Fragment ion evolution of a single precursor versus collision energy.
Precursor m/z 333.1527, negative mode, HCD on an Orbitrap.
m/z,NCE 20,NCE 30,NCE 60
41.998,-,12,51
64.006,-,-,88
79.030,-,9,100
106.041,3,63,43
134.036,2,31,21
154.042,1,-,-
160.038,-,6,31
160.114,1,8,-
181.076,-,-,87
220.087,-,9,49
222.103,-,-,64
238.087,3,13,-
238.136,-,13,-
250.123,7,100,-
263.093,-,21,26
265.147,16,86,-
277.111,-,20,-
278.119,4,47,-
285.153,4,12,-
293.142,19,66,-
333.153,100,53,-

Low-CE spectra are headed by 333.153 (C17H19F2N4O-); high-CE spectra are headed by 79.030 (C4H3N2-).
Q: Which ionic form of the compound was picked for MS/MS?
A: [M-H]-
Q: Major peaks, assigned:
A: 293.142 C17H17N4O-; 278.119 C16H14N4O-; 277.111 C16H13N4O-; 238.087 C13H10N4O-; 160.038 C7H4N4O-; 134.036 C6H4N3O-; 106.041 C5H4N3-; 79.030 C4H3N2-
Q: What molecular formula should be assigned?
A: C17H20F2N4O
Q: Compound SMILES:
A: Cn1ncc(NC(=O)N2CC(C)(C)C2c2ccccc2)c1C(F)F
